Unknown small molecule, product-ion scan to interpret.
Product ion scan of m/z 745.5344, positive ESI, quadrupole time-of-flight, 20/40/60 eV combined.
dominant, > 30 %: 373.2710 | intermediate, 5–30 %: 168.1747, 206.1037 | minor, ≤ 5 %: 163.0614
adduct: [2M+H]+
formula: C20H32N6O
smiles: CC(C)C1N(C(=O)Nc2cnc(N3CCNCC3)nc2)CC12CCCCC2
